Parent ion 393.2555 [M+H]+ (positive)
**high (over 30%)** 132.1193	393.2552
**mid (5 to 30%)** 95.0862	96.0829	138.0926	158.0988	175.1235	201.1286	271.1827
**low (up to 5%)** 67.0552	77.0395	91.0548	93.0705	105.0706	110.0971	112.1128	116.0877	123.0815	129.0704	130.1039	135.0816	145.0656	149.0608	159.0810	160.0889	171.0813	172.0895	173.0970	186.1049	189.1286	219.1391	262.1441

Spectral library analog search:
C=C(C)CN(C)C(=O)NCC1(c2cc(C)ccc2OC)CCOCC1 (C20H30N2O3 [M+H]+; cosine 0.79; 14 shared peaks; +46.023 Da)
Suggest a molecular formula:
C22H33FN2O3
Label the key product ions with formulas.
271.1827 C14H24FN2O2+, 175.1235 C11H15N2+, 158.0988 C8H13FNO+, 132.1193 C7H15FN+, 95.0862 C7H11+
What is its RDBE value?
7
Enter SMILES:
C1CC(CCF)CN(C(=O)NCC2(c3cc(C)ccc3OC)CCOCC2)C1
Instrument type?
Bruker timsTOF Pro 2
Energy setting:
20/40/60 eV combined
CCS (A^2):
190.0
